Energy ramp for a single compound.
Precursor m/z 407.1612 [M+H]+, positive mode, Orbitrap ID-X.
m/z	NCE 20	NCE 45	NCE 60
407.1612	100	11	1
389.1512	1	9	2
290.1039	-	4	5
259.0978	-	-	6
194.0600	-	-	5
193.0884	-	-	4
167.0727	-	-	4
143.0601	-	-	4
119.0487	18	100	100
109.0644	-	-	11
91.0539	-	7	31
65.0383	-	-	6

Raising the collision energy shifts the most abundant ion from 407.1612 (C24H19N6O+) to 119.0487 (C8H7O+).
Formula	C24H18N6O
Smiles	Cc1ccccc1C(=O)Nc1ccc(-c2ccc3nnc(-c4ccccn4)n3n2)cc1
